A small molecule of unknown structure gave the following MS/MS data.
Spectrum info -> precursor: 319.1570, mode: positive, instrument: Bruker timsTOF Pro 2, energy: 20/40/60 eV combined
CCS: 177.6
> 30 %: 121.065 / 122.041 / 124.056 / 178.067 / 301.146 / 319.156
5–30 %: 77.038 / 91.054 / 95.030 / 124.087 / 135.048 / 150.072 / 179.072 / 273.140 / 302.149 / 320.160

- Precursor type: [M+H]+
- Identify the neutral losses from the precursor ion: H2O (water) to 301.146
- Signature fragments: 77.038 = phenyl
- Write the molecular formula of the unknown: C16H19FN4O2
- Structure, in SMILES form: CC(O)CCc1cn(C2CCN(c3ccccc3F)C2=O)nn1
